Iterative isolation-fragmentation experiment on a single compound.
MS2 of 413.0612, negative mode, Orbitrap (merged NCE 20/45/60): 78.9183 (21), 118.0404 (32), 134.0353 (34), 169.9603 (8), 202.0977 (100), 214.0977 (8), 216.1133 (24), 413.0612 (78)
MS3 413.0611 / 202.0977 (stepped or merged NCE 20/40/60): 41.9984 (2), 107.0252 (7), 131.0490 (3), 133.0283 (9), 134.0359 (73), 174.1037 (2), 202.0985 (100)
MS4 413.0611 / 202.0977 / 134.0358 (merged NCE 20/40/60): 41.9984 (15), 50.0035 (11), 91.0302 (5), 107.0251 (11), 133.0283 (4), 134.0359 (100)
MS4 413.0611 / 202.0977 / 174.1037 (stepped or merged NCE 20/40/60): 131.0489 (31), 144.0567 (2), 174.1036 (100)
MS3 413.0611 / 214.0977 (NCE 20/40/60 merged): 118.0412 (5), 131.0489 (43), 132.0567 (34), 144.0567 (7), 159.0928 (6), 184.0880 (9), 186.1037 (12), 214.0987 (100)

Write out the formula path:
C19H18BrN4O2-, minus C8H6BrNO gives C11H12N3O-, minus C5H8 gives C6H4N3O-
C19H18BrN4O2-, minus C8H6BrNO gives C11H12N3O-, minus CO gives C10H12N3-
C19H18BrN4O2-, minus C7H6BrNO gives C12H12N3O-
{"adduct": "[M-H]-", "formula": "C19H19BrN4O2", "smiles": "c1ccnc2c1n(CC(=O)Nc1ccc(Br)cc1)c(=O)n2C1CCCC1", "name": "N-(4-BROMOPHENYL)-2-{3-CYCLOPENTYL-2-OXO-1H,2H,3H-IMIDAZO[4,5-B]PYRIDIN-1-YL}ACETAMIDE"}
